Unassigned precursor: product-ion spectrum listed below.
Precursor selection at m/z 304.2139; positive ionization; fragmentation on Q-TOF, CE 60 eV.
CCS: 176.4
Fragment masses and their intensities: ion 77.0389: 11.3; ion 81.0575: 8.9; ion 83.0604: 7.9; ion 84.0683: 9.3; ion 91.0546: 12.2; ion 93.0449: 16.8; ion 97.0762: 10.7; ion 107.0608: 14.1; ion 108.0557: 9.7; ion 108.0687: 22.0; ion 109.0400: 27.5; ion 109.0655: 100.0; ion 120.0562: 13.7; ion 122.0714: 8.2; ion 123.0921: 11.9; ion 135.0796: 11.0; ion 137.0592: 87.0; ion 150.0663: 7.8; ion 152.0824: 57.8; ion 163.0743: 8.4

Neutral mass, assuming [M+H]+: 304.2139 - 1.0073 = 303.2066 Da.
Got 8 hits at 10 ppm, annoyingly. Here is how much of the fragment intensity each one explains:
C13H26FN5O2 -1.4 ppm, 37%
C16H25N5O +2.4 ppm, 100%
C14H30N3O2P -3.1 ppm, 37%
C15H30ClN3O -3.7 ppm, 8%
C13H29N5OS -8.8 ppm, 37%
Selected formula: C16H25N5O (error +2.4 ppm, RDBE 7).
Peak-by-peak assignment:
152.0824 C7H10N3O+, loss of C9H16N2
137.0592 C6H7N3O+, loss of C10H19N2
120.0562 C6H6N3+, loss of C10H20N2O
109.0400 C5H5N2O+, loss of C11H21N3
108.0687 C6H8N2+, loss of C10H18N3O
107.0608 C6H7N2+, loss of C10H19N3O
93.0449 C5H5N2+, loss of C11H21N3O
Structural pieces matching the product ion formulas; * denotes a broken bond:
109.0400 *c1cncc(OC)n1
The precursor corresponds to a C16H25N5O species with structure c1ncc(N2CCN(CC(C)(C)CCC#N)CC2)nc1OC.
